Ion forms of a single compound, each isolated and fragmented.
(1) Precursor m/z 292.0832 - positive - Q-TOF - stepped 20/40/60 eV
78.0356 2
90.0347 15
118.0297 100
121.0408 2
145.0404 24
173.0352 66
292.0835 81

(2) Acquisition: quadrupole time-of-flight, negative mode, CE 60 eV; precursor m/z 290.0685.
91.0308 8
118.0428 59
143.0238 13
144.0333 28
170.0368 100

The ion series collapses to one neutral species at 291.0759 from 292.0832 as [M+H]+, 291.0758 from 290.0685 as [M-H]-.
Formula	C15H9N5O2
Fragments	from the [M-H]- precursor, 143.0238 C8H3N2O-, 118.0428 C6H4N3-
Smiles	O=c1[nH]cnc2cc(-c3nc(-c4ccccn4)no3)ccc12
